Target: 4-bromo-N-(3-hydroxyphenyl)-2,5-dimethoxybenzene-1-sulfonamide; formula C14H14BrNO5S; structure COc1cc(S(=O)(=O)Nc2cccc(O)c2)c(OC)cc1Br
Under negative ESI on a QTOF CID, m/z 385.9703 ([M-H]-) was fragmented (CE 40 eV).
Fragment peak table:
Medium: 198.9386, 198.9424, 212.0401, 214.9351, 273.9543, 290.9519, 385.9698 | Large: 78.9196, 108.0454, 212.0347, 273.9495, 291.9621
CCS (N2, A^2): 175.4
